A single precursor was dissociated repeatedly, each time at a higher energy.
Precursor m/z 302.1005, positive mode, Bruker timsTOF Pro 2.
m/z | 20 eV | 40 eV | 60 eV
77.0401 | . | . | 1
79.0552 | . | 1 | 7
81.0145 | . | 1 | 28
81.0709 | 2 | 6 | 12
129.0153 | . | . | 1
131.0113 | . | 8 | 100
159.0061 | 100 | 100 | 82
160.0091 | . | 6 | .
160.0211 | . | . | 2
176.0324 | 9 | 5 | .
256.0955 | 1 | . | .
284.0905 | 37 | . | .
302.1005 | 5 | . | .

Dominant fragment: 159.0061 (C7H2F3O+) at low energy, 131.0113 (C6H2F3+) at high energy.
How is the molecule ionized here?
[M+H]+
What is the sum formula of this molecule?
C14H14F3NO3
Please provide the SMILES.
C1(NC(=O)c2ccc(F)c(F)c2F)CCC(C(=O)O)CC1
